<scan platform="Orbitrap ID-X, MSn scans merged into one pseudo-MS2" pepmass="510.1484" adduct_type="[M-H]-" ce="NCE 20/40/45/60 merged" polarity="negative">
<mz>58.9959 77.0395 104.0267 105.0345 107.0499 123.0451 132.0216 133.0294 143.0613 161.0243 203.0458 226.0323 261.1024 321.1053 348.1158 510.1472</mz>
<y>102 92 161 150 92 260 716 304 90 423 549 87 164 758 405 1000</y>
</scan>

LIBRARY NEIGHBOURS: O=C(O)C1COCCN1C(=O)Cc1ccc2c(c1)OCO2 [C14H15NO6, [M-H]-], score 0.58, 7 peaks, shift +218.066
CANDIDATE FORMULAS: C29H25N3O4S (-1.8 ppm), C15H32Cl2FN7O5S (+2.0 ppm), C22H31ClN5O3PS (-3.3 ppm), C18H22FN9O8 (-3.6 ppm), C21H26FN5O7S (+3.9 ppm); 206 CHNOPSFCl formulas within 5 ppm
FORMULA: C29H25N3O4S
FRAGMENTS: 321.1053 C19H17N2OS-; 161.0243 C9H5O3-; 133.0294 C8H5O2-; 132.0216 C8H4O2-; 123.0451 C7H7O2-
SMILES: Cc1ccccc1C(=O)N1CCc2cc(-c3nc(NC(=O)Cc4ccc5c(c4)OCO5)sc3C)ccc21
